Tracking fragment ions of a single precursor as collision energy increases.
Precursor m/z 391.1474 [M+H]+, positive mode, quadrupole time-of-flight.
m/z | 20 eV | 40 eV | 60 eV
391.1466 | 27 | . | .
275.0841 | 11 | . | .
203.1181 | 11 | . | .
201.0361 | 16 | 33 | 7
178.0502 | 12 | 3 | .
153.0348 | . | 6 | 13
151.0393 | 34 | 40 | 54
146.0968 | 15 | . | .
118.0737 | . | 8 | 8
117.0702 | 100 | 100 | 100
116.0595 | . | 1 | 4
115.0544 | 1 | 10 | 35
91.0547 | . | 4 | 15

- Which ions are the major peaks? 275.0841 C11H13F2N2O4+; 203.1181 C12H15N2O+; 201.0361 C9H7F2O3+; 178.0502 C9H8NO3+; 153.0348 C8H6FO2+; 151.0393 C8H7O3+; 146.0968 C10H12N+; 117.0702 C9H9+
- Give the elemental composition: C20H20F2N2O4
- Annotated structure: c12cc(OC(F)F)c(CNC(=O)N(C)C3CCc4ccccc43)cc1OCO2
- Library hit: 1-{[6-(difluoromethoxy)-1,3-dioxaindan-5-yl]methyl}-3-(2,3-dihydro-1H-inden-1-yl)-3-methylurea
